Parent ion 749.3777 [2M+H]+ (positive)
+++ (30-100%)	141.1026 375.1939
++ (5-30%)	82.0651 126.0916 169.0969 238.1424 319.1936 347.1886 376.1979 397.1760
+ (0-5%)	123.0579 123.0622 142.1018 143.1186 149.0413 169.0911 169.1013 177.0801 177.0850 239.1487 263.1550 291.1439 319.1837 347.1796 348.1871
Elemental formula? C18H23FN6O2
Identify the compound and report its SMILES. Cc1nnnn1C(Cc1ccc(F)cc1)C(=O)N1CCC(CC(N)=O)CC1
Compound: 2-{1-[3-(4-fluorophenyl)-2-(5-methyl-1H-1,2,3,4-tetrazol-1-yl)propanoyl]piperidin-4-yl}acetamide
MS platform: Bruker timsTOF Pro 2
CE: 20/40/60 eV combined
Collision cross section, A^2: 267.9
